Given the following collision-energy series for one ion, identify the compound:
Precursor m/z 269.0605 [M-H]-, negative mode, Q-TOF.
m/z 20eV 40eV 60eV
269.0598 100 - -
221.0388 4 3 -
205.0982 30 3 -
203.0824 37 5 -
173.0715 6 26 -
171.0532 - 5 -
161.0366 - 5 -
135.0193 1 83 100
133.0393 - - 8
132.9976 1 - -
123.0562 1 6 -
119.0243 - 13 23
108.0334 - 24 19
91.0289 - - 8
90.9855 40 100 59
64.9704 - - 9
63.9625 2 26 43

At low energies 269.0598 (C11H13N2O4S-) dominates the spectrum; 135.0193 (C6H3N2O2-) does so at high energies.
Q: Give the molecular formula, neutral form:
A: C11H14N2O4S
Q: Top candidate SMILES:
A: COc1ncccc1NC(=O)C1CCS(=O)(=O)C1
Q: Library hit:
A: N-(2-methoxypyridin-3-yl)-1,1-dioxo-1lambda6-thiolane-3-carboxamide
